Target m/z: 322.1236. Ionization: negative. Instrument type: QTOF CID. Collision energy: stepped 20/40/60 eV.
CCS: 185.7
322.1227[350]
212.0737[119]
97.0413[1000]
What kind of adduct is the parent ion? [M-H]-
Candidate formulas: C15H21N3O3S (+1.6 ppm), C12H19F2N3O5 (+4.9 ppm), C14H24Cl2FN3 (-7.0 ppm); 42 CHNOPSFCl formulas within 10 ppm
Give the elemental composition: C15H21N3O3S
Which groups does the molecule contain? sulfonamide, benzene ring
Structure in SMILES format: Cc1noc(CCNS(=O)(=O)c2ccc(C(C)(C)C)cc2)n1
